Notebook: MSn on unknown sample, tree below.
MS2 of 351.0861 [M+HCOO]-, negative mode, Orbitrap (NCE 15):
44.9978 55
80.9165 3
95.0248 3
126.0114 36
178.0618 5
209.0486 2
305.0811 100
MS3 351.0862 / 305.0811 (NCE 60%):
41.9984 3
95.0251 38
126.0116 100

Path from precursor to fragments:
C15H16ClN4O4-, minus CH2O2 gives C14H14ClN4O2-
formula	C14H15ClN4O2
smiles	O=C(NCCCn1ncccc1=O)Nc1ccc(Cl)cc1
